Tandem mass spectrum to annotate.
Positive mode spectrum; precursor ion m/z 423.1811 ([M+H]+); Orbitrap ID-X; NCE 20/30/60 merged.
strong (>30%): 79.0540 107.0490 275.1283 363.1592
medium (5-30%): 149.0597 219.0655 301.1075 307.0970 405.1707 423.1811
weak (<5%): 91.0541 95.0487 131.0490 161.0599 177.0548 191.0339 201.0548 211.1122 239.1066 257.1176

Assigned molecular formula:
C25H26O6
Natural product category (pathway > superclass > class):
Shikimates and Phenylpropanoids > Coumarins
Detected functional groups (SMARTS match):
carboxylic acid, ketone, phenol, benzene ring
Write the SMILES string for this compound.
O=C1c2c(O)c3c(c(C(CC(=O)O)c4ccccc4)c2OC(C)C1C)OC(C)(C)C=C3
Best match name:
3-[(7S,8S)-5-hydroxy-2,2,7,8-tetramethyl-6-oxo-7,8-dihydropyrano[3,2-g]chromen-10-yl]-3-phenylpropanoic acid
